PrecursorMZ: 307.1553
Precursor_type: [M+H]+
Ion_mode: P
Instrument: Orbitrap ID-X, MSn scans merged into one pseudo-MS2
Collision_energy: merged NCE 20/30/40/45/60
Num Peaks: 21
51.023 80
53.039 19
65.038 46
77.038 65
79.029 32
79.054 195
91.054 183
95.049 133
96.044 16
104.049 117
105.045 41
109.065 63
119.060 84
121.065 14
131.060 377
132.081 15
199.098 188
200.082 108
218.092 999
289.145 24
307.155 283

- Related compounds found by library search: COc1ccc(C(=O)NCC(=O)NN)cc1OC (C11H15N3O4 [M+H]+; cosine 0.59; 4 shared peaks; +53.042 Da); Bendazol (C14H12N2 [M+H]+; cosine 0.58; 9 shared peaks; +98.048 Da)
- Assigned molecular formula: C18H18N4O
- What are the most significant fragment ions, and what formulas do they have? 200.082 C11H10N3O+; 199.098 C11H11N4+; 104.049 C7H6N+; 91.054 C7H7+; 79.054 C6H7+; 77.038 C6H5+
- Annotation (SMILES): c1cc(-n2nc(C(=O)N(C)c3ccccc3)nc2C)ccc1C
